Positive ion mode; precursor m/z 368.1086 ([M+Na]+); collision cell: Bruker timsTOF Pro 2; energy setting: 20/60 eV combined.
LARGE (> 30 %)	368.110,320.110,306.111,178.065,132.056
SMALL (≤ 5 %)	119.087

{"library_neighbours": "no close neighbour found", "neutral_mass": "345.1176", "candidate_formulas": "C11H24FN3O4S2 (+0.4 ppm), C13H23Cl2F2N3O (+2.2 ppm), C19H17F2NO3 (+5.0 ppm), C16H22Cl2FN3 (+5.5 ppm), C9H21F2N7OS2 (-6.7 ppm); 67 CHNOPSFCl formulas within 10 ppm", "formula": "C19H17F2NO3", "precursor_ion": "C19H17F2NNaO3+", "fragments": "320.110 C17H16F2NO3+; 306.111 C17H17NNaO3+; 132.056 C9H8O+", "smiles": "O=C(c1ccccc1OC(F)F)N1CCC2(C1)OCc1ccccc12"}
